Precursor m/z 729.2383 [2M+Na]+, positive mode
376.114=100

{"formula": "C18H18F3NO3", "instrument": "Bruker timsTOF Pro 2", "collision_energy": "20 eV", "ccs": "266.2"}
